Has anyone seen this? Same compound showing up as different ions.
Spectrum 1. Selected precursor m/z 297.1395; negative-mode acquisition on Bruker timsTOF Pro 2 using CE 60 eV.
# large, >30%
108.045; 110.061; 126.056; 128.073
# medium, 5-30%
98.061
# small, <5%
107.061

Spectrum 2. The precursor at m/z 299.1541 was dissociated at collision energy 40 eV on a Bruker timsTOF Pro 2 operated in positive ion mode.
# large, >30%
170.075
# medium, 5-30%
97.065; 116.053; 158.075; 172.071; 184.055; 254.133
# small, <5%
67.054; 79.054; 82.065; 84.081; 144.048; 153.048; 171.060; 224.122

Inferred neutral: 298.1468 from 297.1395 as [M-H]-, 298.1468 from 299.1541 as [M+H]+
1. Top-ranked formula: C13H22N4O2S
2. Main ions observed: from the [M-H]- precursor, 128.073 C6H10NO2-, 126.056 C6H8NO2-, 110.061 C6H8NO-, 108.045 C6H6NO-, 98.061 C5H8NO-
3. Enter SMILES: CC(C)(C)c1nsc(NCC2(C(N)=O)CCOCC2)n1
